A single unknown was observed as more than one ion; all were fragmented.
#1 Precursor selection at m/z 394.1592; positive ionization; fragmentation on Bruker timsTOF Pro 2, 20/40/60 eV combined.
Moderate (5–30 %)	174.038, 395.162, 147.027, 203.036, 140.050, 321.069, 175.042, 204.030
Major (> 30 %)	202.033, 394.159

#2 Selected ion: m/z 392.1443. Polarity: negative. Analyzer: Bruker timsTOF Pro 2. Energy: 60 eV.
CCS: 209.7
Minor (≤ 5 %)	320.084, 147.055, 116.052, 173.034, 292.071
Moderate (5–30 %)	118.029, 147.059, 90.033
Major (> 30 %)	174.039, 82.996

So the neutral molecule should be 393.1519 from 394.1592 as [M+H]+; 393.1516 from 392.1443 as [M-H]-.
formula	C22H23N3O2S
fragments	from the [M-H]- precursor, 174.039 C10H8NS-, 118.029 C7H4NO-, 90.033 C6H4N-, 82.996 C4H3S-
name	N-[4-(diethylcarbamoyl)phenyl]-2-methyl-6-(thiophen-2-yl)pyridine-3-carboxamide
smiles	CCN(CC)C(=O)c1ccc(NC(=O)c2ccc(-c3cccs3)nc2C)cc1
